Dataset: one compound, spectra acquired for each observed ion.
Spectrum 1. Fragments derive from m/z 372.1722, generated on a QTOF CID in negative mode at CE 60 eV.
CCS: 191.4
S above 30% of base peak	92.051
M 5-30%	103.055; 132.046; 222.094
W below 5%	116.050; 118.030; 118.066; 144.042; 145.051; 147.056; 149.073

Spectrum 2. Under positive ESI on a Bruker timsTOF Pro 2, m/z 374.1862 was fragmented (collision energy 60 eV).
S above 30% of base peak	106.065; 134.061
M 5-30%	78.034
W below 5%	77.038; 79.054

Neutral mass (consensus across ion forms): 373.1795 from 372.1722 as [M-H]-, 373.1789 from 374.1862 as [M+H]+
FORMULA: C23H23N3O2
FRAGMENTS: from the [M-H]- precursor, 222.094 C15H12NO-; 147.056 C8H7N2O-; 132.046 C8H6NO-; 103.055 C8H7-; 92.051 C6H6N-
SMILES: O=C(CCc1ccccn1)NC(Cc1ccccc1)C(=O)Nc1ccccc1
NAME: (2R)-N,3-diphenyl-2-[3-(pyridin-2-yl)propanamido]propanamide
